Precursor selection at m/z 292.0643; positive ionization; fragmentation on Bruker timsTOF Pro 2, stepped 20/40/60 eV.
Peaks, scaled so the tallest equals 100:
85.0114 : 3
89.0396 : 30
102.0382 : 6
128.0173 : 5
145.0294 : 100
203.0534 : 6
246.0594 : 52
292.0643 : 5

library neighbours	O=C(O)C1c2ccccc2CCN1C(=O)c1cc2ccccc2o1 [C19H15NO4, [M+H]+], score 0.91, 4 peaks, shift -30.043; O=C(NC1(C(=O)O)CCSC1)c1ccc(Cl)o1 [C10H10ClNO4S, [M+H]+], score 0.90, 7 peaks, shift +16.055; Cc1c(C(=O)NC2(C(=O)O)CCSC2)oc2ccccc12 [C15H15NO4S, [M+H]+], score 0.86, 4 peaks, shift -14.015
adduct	[M+H]+
formula	C14H13NO4S
neutral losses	CH2O2 (formic acid (or H2O + CO)) to 246.0594
smiles	O=C(NC1(C(=O)O)CCSC1)c1cc2ccccc2o1
